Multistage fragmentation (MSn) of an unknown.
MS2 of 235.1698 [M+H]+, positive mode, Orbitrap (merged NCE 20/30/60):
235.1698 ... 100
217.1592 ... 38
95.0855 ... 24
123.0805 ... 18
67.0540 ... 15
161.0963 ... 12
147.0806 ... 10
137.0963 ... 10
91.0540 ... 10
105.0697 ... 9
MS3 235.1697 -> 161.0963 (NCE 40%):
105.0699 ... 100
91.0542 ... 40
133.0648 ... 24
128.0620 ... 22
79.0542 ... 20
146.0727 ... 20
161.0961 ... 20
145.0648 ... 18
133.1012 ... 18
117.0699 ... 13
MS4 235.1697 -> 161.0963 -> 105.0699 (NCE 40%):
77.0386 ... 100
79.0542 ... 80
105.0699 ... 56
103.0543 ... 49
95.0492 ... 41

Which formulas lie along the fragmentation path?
C15H23O2+ -(C4H10O)-> C11H13O+ -(C3H4O)-> C8H9+
1. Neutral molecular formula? C15H22O2
2. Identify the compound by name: Isopetasol
3. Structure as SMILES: CC1C(O)CCC2=CC(=O)C(=C(C)C)CC21C
